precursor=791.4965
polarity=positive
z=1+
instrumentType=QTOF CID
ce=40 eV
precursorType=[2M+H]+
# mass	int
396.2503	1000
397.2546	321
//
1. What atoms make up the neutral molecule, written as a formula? C21H29N7O
